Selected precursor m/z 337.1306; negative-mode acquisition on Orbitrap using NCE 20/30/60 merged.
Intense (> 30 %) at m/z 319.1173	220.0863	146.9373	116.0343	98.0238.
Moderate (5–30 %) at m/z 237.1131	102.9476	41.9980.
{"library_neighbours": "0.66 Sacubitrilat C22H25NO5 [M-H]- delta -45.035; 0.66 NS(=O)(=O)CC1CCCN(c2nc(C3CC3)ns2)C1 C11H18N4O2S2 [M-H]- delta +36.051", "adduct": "[M-H]-", "candidate_formulas": "C18H18N4O3 (0.0 ppm), C18H26O2S2 (+1.3 ppm), C11H18N10OS (-2.1 ppm), C11H24ClN6O2P (-2.4 ppm); 28 CHNOPSFCl formulas within 5 ppm", "formula": "C18H18N4O3", "precursor_ion": "C18H17N4O3-", "fragments": "41.9980 CNO-", "class": "Organoheterocyclic compounds / Imidazopyridines", "smiles": "O=C(O)CCC(=O)N1CCc2[nH]cnc2C1c1cccc2[nH]ccc12"}
